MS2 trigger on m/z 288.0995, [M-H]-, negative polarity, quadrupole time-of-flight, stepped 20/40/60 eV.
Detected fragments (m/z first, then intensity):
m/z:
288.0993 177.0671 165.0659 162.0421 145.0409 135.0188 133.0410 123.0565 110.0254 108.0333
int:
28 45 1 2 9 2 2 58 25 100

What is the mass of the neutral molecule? 289.1063
Which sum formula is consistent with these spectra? C14H15N3O4
What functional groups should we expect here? amide; methoxy; pyridine; furan
2D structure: c1ccc(NC(=O)CCNC(=O)c2ccoc2)c(OC)n1
